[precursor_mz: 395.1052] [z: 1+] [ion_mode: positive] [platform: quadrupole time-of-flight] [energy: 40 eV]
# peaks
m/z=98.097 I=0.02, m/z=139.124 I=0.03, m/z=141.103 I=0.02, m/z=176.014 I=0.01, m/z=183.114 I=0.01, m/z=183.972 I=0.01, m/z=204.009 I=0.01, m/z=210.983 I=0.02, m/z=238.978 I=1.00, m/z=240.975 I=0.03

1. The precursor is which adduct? [M+H]+
2. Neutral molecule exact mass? 394.0963
3. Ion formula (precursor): C18H21Cl2N4O2+
4. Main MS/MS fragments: 238.978 C10H5Cl2N2O+
5. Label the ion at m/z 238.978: C10H5Cl2N2O+
6. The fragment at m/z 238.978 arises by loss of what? C8H16N2O
7. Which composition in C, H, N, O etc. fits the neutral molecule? C18H20Cl2N4O2
8. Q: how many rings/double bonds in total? 10
9. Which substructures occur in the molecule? amide; benzene ring; piperidine; pyrazole; aryl chloride
10. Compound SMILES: CC(=O)NCC1CCCN(C(=O)c2cnn(-c3ccc(Cl)cc3Cl)c2)C1
11. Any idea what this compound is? N-({1-[1-(2,4-dichlorophenyl)-1H-pyrazole-4-carbonyl]piperidin-3-yl}methyl)acetamide
